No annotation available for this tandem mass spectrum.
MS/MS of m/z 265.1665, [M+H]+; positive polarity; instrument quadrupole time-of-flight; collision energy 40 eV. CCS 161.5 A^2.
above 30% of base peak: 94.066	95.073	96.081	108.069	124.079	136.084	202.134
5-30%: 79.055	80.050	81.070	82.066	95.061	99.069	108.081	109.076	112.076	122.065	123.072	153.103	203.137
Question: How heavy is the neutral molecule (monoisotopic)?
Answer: 264.1586
Question: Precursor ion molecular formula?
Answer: C13H21N4O2+
Question: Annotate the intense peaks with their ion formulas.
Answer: 202.134 C12H16N3+; 153.103 C8H13N2O+; 109.076 C6H9N2+; 108.069 C6H8N2+; 96.081 C6H10N+; 95.073 C6H9N+; 94.066 C6H8N+; 80.050 C5H6N+
Question: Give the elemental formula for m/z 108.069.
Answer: C6H8N2+
Question: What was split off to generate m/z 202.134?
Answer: CH5NO2
Question: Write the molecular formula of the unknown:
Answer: C13H20N4O2
Question: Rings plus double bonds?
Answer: 6
Question: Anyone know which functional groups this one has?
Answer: amide, alcohol, tertiary amine, piperidine, pyrimidine
Question: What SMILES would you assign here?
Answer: n1cnc(CN2CCCC(O)(CC(N)=O)C2)cc1C
Question: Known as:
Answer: 2-{3-hydroxy-1-[(6-methylpyrimidin-4-yl)methyl]piperidin-3-yl}acetamide
